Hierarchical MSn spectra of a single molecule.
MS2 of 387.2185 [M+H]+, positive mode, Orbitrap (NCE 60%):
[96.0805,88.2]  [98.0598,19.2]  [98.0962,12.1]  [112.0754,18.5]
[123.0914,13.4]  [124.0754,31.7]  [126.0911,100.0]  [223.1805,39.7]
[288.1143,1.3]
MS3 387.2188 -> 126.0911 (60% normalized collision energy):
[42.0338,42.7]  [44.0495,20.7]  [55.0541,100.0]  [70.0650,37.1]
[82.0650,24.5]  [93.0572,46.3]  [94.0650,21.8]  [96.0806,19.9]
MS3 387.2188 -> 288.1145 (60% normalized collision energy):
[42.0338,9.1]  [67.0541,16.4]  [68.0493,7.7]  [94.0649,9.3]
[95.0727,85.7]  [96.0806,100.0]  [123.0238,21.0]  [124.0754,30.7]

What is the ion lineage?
C21H28FN4O2+ -(C14H16FN3O)-> C7H12NO+
C21H28FN4O2+ -(C6H13N)-> C15H15FN3O2+
1. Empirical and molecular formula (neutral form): C21H27FN4O2
2. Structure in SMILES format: O=C(NC1CCCCC1)C1CCN(Cc2noc(-c3ccc(F)cc3)n2)CC1
3. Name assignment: N-cyclohexyl-1-{[5-(4-fluorophenyl)-1,2,4-oxadiazol-3-yl]methyl}piperidine-4-carboxamide
